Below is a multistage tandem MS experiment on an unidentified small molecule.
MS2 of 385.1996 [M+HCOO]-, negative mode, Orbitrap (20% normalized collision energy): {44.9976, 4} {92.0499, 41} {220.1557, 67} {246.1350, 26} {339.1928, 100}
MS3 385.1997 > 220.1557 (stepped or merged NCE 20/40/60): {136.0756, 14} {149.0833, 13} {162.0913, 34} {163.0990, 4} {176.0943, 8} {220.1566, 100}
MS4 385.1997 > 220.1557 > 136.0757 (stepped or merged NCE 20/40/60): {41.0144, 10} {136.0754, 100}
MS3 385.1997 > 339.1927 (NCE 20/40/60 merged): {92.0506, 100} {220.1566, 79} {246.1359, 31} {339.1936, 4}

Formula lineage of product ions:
C19H25N6O3- -(C8H7NO3)-> C11H18N5- -(C5H10N)-> C6H8N4-
C19H25N6O3- -(CH2O2)-> C18H23N6O-
Chemical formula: C18H24N6O. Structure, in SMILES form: Cc1nc(N2CCN(C)CC2)nc(C)c1NC(=O)Nc1ccccc1.
